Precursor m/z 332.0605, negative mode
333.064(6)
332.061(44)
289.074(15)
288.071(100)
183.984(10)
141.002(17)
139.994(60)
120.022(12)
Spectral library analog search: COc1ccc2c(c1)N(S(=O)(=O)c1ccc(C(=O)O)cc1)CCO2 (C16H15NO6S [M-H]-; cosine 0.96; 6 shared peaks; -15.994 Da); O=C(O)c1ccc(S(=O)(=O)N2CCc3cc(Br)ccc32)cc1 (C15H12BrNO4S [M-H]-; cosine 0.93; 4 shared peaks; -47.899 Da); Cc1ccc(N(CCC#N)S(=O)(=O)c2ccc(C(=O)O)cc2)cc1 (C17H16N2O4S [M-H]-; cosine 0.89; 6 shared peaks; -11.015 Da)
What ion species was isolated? [M-H]-
Possible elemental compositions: C16H15NO5S (+2.1 ppm), C11H19ClF2NO4P (-9.2 ppm), C13H17Cl2N3O3 (+9.2 ppm); 80 CHNOPSFCl formulas within 10 ppm
From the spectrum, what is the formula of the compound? C16H15NO5S
State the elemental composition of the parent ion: C16H14NO5S-
Which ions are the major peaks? 288.071 C15H14NO3S-, 141.002 C6H5O2S-, 139.994 C6H4O2S-
How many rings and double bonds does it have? 10
Any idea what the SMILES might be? O=S(=O)(c1ccc(C(=O)O)cc1)N1CCc2cc(OC)ccc21
Instrument: Bruker timsTOF Pro 2
Collision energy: 20 eV
CCS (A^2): 179.0
